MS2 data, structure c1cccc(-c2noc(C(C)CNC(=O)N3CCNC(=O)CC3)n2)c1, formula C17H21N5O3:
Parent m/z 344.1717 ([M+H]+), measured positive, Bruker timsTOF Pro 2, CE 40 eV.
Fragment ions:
M/Z:
84.0445 86.0604 87.0574 98.0602 99.0557 115.0868 119.0609 145.0404
height:
24 100 14 14 87 21 40 37
ion:
[C4H6NO+] [C4H8NO+] - [C5H8NO+] [C4H7N2O+] [C5H11N2O+] [C7H7N2+] [C8H5N2O+]
Collision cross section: 172.0
